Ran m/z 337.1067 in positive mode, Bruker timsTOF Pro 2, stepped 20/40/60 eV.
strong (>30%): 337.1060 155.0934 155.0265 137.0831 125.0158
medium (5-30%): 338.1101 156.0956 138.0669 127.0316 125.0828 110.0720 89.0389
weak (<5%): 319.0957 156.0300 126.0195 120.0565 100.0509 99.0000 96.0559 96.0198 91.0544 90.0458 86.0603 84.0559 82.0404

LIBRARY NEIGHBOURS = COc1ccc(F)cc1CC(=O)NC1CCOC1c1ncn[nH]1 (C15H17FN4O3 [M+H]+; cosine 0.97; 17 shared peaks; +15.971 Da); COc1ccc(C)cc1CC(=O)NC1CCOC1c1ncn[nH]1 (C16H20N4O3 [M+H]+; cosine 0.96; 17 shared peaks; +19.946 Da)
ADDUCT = [M+H]+
FORMULA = C15H17ClN4O3
PRECURSOR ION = C15H18ClN4O3+
FRAGMENTS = 155.0934 C6H11N4O+; 155.0265 C8H8ClO+; 138.0669 C6H8N3O+; 127.0316 C7H8Cl+; 125.0828 C5H9N4+; 125.0158 C7H6Cl+; 110.0720 C5H8N3+; 89.0389 C7H5+
DIAGNOSTIC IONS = 125.0158 = chlorobenzyl; 91.0544 = benzyl/tropylium
SMILES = c1(C2OCCC2NC(=O)Cc2c(Cl)cccc2OC)ncn[nH]1
